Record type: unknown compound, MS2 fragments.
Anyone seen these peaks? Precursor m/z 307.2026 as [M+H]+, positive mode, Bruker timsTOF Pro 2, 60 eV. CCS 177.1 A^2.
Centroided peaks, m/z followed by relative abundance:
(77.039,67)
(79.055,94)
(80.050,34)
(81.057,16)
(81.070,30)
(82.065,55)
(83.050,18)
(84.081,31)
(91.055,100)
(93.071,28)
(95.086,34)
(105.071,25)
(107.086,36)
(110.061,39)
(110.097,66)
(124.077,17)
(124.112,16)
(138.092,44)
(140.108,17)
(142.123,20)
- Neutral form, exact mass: 306.1943
- Precursor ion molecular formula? C17H27N2O3+
- Give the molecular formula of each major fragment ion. 91.055 C7H7+; 79.055 C6H7+; 77.039 C6H5+
- Which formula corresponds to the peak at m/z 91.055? C7H7+
- If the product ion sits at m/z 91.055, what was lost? C10H20N2O3
- What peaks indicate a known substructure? 84.081 = tetrahydropyridinium (piperidine type)
- From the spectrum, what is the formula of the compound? C17H26N2O3
- How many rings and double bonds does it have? 6
- Which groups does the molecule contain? amide; alcohol; piperidine
- Any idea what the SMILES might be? C1(O)C2CCCC1CN(C(=O)Cc1c(CC)noc1CC)C2
- State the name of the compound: 2-(3,5-diethyl-1,2-oxazol-4-yl)-1-{9-hydroxy-3-azabicyclo[3.3.1]nonan-3-yl}ethan-1-one
